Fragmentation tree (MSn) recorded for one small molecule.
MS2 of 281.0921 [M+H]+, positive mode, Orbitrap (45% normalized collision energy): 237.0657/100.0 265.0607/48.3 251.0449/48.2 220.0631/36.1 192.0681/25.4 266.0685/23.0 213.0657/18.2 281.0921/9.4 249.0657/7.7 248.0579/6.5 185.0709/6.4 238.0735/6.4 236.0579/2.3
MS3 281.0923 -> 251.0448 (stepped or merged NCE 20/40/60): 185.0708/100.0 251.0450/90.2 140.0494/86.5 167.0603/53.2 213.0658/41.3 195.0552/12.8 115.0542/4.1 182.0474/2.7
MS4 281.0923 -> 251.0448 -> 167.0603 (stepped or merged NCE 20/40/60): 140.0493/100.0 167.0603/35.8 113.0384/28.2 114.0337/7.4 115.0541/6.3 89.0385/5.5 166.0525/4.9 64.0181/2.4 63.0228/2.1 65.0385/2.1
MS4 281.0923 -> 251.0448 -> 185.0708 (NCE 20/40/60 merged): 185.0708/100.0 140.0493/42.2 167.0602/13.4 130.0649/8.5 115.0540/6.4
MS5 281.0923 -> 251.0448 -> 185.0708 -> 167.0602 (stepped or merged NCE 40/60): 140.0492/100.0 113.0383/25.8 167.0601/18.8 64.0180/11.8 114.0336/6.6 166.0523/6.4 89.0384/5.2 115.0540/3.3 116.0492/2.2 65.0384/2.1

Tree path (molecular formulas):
C16H13N2O3+ -(C2H6)-> C14H7N2O3+
1. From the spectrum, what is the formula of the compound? C16H12N2O3
2. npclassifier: Alkaloids > Tryptophan alkaloids > Carboline alkaloids
3. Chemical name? 4,5-DIMETHOXYCANTHIN-6-ONE
4. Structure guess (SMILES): COc1c(OC)c2nccc3c4ccccc4n(c1=O)c23
5. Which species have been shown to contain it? Picrasma quassioides
